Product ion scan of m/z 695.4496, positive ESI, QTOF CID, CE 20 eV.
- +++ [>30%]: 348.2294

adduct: [2M+H]+
neutral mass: 347.2209
formula: C19H29N3O3
